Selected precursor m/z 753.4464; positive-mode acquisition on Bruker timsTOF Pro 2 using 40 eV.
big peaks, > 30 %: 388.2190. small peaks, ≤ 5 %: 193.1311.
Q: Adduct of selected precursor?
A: [2M+Na]+
Q: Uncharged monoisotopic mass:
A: 365.2290
Q: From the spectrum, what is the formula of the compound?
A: C17H30F3N3O2
Q: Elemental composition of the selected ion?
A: C34H60F6N6NaO4+
Q: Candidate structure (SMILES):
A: C1CC(CC(=O)N(C)C)CCN1C(=O)NC(CC(C)(C)C)C(F)(F)F
